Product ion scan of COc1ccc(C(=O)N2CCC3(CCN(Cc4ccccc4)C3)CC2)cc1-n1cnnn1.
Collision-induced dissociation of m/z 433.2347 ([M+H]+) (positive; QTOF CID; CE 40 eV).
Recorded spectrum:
tall (30-100%): 175.051 | medium (5-30%): 91.055 [C7H7+], 147.056, 265.098 | short (0-5%): 231.186 [C15H23N2+]
